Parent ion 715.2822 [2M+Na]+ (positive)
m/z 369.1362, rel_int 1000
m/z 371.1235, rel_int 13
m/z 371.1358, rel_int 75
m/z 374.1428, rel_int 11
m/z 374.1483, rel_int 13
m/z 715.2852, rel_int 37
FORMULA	C17H22N4O2S
INSTRUMENT	Bruker timsTOF Pro 2
COLLISION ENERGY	20 eV
CCS	270.1
